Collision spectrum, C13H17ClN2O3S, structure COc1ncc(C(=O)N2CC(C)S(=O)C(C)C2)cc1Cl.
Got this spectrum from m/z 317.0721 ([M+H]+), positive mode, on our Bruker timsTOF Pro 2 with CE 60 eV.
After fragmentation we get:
72.9849:100 78.0349:15[C5H4N+] 87.0004:30 98.9875:51[C4H2ClN+] 100.9795:16 111.9955:8[C5H3ClN+] 114.0110:48[C5H5ClN+] 126.9824:92[C5H2ClNO+] 128.9744:20 142.0061:66[C6H5ClNO+] 155.9851:9[C6H3ClNO2+] 170.0014:60[C7H5ClNO2+]
